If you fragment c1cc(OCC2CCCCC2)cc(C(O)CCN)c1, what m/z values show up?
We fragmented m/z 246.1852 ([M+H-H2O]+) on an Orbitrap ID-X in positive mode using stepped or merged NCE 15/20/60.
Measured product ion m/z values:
strong (>30%): 121.065 217.159
medium (5-30%): 55.054 91.054 93.070 95.049 97.101 103.054
weak (<5%): 112.075 160.087
